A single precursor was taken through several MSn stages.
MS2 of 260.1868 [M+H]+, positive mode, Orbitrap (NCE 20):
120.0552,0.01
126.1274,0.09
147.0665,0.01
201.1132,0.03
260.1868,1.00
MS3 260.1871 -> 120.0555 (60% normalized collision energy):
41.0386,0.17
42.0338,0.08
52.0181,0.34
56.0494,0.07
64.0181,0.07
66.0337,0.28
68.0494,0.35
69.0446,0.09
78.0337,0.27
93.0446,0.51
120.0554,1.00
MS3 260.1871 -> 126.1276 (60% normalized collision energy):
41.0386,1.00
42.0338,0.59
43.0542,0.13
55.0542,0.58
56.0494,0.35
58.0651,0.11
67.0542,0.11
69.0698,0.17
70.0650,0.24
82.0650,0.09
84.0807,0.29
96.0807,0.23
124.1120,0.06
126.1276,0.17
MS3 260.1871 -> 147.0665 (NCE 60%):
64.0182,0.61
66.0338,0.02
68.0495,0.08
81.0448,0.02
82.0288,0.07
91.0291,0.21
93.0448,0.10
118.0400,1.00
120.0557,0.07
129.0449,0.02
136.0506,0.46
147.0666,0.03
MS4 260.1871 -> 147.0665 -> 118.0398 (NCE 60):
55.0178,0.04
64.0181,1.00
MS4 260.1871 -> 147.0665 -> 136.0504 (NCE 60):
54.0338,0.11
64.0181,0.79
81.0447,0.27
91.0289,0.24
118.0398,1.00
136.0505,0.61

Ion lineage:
C14H22N5+ -(C8H16N2)-> C6H6N3+
C14H22N5+ -(C6H6N4)-> C8H16N+
C14H22N5+ -(C7H15N)-> C7H7N4+ -(CH3N)-> C6H4N3+
Formula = C14H21N5
Smiles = CCCN1CCC(CNc2nccc3[nH]cnc23)C1
